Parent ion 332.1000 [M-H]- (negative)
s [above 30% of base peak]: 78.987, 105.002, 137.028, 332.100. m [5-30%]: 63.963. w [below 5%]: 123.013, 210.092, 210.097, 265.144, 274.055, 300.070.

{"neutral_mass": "333.1069", "candidate_formulas": "C14H23NO4S2 (+1.3 ppm), C11H21F2NO6S (+4.5 ppm), C13H20ClN3O5 (-5.6 ppm), C12H26ClFNO2PS (-6.5 ppm); 66 CHNOPSFCl formulas within 10 ppm", "formula": "C14H23NO4S2", "fragments": "137.028 C4H9O3S-, 105.002 C3H5O2S-, 78.987 CH3O2S-, 63.963 O2S-", "groups": "amide, sulfone, methoxy, thiophene", "name": "N-[2,2-dimethyl-1-(thiophen-2-yl)propyl]-2-(2-methoxyethanesulfonyl)acetamide", "smiles": "COCCS(=O)(=O)CC(=O)NC(c1cccs1)C(C)(C)C", "instrument": "Bruker timsTOF Pro 2", "collision_energy": "stepped 20/40/60 eV", "ccs": "176.0"}
